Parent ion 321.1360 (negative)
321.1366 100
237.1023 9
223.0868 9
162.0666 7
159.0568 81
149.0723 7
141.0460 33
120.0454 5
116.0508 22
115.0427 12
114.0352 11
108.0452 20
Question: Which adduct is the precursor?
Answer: [M-H-H2O]-
Question: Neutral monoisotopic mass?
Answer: 340.1535
Question: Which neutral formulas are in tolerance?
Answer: C18H20N4O3 (+0.9 ppm), C15H21FN4O4 (-2.5 ppm), C14H24F3N2O2P (+3.2 ppm), C17H24O7 (+4.8 ppm), C15H26F2O4S (+5.5 ppm); 51 CHNOPSFCl formulas within 10 ppm
Question: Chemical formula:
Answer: C18H20N4O3
Question: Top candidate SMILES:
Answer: Cc1noc(CC2(O)CCCN(C(=O)c3cccc4cc[nH]c34)C2)n1
Question: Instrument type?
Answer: Bruker timsTOF Pro 2
Question: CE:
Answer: stepped 20/40/60 eV
Question: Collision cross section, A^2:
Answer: 183.2
